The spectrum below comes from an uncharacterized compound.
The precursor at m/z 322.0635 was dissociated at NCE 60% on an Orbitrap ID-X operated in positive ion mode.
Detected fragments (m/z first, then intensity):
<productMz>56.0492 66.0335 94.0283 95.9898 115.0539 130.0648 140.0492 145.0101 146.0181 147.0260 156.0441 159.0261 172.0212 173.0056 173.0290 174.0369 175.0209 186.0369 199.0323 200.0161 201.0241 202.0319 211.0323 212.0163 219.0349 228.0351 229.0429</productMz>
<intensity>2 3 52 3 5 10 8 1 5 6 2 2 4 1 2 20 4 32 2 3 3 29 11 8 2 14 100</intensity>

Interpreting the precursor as [M+H]+ gives M = 322.0635 - 1.0073, i.e. 321.0562 Da.
41 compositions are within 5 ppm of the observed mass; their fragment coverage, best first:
C17H11N3O2S -3.0 ppm, 100%
C8H13FN7O2PS -3.4 ppm, 100%
C9H13ClFN7OS -3.9 ppm, 100%
C10H8FN9OS +1.8 ppm, 99%
Equal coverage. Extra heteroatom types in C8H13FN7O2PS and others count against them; C17H11N3O2S stands (-3.0 ppm, RDBE 14).
With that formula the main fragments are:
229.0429 C12H9N2OS+, loss of C5H3NO
228.0351 C12H8N2OS+, loss of C5H4NO
212.0163 C12H6NOS+, loss of C5H6N2O
211.0323 C12H7N2S+, loss of C5H5NO2
94.0283 C5H4NO+, loss of C12H8N2OS
66.0335 C4H4N+, loss of C13H8N2O2S
Rough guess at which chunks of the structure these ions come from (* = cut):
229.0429 *n1cnc2sc(-c3ccccc3)cc2c1=O
228.0351 *n1cnc2sc(-c3ccccc3)cc2c1=O
94.0283 *N=Cc1ccco1
The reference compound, O=c1c2cc(-c3ccccc3)sc2ncn1N=Cc1ccco1, has the formula C17H11N3O2S.
